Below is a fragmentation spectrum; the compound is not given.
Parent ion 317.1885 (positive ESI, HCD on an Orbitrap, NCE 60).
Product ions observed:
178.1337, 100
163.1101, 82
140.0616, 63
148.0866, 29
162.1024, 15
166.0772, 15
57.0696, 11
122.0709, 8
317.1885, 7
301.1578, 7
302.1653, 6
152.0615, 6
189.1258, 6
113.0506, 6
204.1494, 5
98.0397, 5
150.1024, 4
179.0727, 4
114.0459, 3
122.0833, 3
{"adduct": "[M+H]+", "formula": "C16H21FN6", "groups": "aniline nitrogen; piperazine; pyrimidine; aryl fluoride", "smiles": "C1CN(c2ccc(C(C)(C)C)nn2)CCN1c1ncc(F)cn1"}
